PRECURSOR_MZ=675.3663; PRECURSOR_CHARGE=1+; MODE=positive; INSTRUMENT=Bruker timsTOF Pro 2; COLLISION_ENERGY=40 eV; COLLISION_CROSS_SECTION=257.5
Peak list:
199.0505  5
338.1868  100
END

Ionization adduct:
[2M+H]+
Q: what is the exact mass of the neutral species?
337.1790
Molecular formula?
C20H23N3O2
Suggested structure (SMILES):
O=C(c1cccc(Oc2cnccn2)c1)N1CCCC2CCCCC21
